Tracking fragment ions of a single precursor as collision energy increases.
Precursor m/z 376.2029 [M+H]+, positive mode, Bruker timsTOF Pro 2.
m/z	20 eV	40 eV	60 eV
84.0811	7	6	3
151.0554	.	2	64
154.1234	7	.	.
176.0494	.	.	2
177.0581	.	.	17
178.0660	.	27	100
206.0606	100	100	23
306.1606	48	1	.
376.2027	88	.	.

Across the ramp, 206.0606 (C14H8NO+) is the base peak at the low end and 178.0660 (C13H8N+) at the high end.
{"formula": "C23H25N3O2", "smiles": "CC(C)C(=O)N1CCC(NC(=O)c2ccccc2-c2ccccc2C#N)CC1"}
